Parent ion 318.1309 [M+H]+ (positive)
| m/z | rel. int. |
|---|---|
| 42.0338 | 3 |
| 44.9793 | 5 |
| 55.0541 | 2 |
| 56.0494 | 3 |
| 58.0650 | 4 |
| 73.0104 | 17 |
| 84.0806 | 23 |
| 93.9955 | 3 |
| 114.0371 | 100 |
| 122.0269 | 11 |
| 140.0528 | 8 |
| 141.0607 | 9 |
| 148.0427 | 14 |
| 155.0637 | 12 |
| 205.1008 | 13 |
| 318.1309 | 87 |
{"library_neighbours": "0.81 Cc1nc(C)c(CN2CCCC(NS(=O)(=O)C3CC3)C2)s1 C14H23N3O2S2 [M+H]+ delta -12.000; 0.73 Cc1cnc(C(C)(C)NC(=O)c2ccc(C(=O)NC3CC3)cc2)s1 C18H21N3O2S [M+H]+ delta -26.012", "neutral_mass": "317.1232", "formula": "C13H23N3O2S2", "groups": "sulfonamide, piperidine, thiazole", "smiles": "C1CCN(S(=O)(=O)N(C)C(C)c2sc(C)nc2C)CC1", "instrument": "Orbitrap ID-X", "collision_energy": "NCE 20/45/60 merged"}
